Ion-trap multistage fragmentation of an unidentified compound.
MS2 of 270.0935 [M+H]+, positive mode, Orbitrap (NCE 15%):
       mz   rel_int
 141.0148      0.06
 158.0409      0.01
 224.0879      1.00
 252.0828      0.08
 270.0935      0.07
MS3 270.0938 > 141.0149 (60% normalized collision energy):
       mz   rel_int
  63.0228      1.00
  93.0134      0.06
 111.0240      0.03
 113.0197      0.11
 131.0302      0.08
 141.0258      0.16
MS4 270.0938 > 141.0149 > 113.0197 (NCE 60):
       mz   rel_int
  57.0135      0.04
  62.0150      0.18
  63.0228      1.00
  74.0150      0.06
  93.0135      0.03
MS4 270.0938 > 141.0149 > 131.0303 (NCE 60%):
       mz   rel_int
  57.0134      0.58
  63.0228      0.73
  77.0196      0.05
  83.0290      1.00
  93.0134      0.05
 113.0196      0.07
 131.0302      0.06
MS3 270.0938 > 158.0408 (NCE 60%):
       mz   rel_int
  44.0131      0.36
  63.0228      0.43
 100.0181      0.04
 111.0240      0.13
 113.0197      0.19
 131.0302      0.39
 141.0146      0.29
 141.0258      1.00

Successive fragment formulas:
C13H14F2NO3+ -(C6H11NO2)-> C7H3F2O+ -(CO)-> C6H3F2+
C13H14F2NO3+ -(C6H8O2)-> C7H6F2NO+
FORMULA: C13H13F2NO3
SMILES: O=C(NC1(C(=O)O)CCCC1)c1cc(F)ccc1F
